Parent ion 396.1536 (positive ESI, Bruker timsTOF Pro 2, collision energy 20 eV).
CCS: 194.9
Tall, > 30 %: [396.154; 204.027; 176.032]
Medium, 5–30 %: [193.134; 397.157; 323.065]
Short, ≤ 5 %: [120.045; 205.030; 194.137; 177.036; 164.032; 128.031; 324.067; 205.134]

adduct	[M+H]+
neutral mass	395.1457
fragments	204.027 C8H5F3NO2+, 193.134 C11H17N2O+, 176.032 C7H5F3NO+
formula	C19H20F3N3O3
rdbe	10
smiles	CCN(CC)C(=O)c1ccc(NC(=O)COc2cccc(C(F)(F)F)n2)cc1
